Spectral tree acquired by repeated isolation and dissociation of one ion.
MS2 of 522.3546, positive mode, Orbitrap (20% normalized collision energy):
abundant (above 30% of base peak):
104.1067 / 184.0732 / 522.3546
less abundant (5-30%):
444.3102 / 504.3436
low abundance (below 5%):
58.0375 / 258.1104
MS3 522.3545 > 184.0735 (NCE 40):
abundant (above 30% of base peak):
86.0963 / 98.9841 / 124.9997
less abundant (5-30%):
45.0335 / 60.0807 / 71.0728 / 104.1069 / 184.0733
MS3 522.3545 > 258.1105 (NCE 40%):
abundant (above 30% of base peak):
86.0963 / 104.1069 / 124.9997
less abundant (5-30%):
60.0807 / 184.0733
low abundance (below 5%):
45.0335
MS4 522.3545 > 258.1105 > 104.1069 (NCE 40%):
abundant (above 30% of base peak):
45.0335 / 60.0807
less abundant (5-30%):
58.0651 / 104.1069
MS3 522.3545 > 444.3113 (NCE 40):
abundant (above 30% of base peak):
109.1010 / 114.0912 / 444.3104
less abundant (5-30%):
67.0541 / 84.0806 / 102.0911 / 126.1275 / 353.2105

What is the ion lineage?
C26H53NO7P+ -(C21H38O3)-> C5H15NO4P+
C26H53NO7P+ -(C18H32O)-> C8H21NO6P+ -(C3H7O5P)-> C5H14NO+
ADDUCT: [M]+
FORMULA: C26H53NO7P+
CLASS: Lipids and lipid-like molecules / Glycerophospholipids
SMILES: C(CCCC=CCCCCCCCC)CCCC(=O)OCC(O)COP(=O)(O)OCC[N+](C)(C)C
NAME: 1-Oleoylglycerophosphocholine
